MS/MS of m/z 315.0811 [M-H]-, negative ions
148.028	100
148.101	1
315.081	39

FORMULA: C16H16N2O3S
FRAGMENTS: 148.028 C7H4N2O2-
SMILES: COc1ccc(CNc2ccc3oc(=O)[nH]c3c2)cc1SC
INSTRUMENT: Bruker timsTOF Pro 2
COLLISION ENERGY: stepped 20/40/60 eV
CCS: 176.7
